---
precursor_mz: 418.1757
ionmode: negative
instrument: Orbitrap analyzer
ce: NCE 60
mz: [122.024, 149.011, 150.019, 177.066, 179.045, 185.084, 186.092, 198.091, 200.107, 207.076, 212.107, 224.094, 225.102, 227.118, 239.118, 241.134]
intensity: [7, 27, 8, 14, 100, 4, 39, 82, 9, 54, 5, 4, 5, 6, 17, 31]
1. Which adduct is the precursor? [M-H]-
2. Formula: C24H25N3O4
3. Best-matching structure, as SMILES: Cc1cc(C)c2[nH]c3c(c(=O)c2c1)CN(CC(=O)Nc1ccc2c(c1)OCCO2)CC3
